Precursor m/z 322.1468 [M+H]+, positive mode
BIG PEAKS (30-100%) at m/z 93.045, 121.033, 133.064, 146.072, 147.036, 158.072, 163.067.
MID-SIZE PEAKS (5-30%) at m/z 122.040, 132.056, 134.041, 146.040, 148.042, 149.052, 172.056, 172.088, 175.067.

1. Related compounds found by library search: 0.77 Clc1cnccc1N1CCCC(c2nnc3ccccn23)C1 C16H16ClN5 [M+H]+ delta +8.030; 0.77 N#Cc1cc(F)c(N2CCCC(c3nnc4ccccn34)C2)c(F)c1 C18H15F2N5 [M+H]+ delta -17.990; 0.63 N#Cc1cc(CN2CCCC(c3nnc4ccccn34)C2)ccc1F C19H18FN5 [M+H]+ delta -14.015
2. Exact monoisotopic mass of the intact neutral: 321.1390
3. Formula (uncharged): C18H16FN5
4. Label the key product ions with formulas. 163.067 C9H8FN2+; 158.072 C9H8N3+; 121.033 C7H4FN+
5. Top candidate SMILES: N#Cc1c(F)cccc1N1CCCC(c2nnc3ccccn23)C1
6. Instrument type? Bruker timsTOF Pro 2
7. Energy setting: 60 eV
8. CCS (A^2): 168.5
